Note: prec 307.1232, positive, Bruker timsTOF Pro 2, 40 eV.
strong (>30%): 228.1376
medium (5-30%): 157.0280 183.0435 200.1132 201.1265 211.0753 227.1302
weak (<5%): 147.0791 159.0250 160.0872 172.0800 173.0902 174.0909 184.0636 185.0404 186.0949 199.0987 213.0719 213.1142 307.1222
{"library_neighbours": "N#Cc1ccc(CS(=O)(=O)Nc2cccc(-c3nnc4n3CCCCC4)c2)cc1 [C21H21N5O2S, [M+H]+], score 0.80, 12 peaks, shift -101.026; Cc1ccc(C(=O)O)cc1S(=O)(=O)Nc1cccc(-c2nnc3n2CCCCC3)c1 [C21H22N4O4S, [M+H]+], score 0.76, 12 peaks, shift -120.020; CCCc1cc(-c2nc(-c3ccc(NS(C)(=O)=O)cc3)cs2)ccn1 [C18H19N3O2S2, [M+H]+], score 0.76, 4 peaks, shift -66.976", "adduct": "[M+H]+", "formula": "C14H18N4O2S", "fragments": "227.1302 C13H15N4+; 199.0987 C11H11N4+", "smiles": "CS(=O)(=O)Nc1cccc(-c2nnc3n2CCCCC3)c1"}
